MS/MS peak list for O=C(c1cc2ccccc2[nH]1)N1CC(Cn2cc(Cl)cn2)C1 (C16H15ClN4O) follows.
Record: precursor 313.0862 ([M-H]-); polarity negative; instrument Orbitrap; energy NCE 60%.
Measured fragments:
100.991 : 100,
116.050 : 59,
41.998 : 24,
171.056 : 18,
144.045 : 5
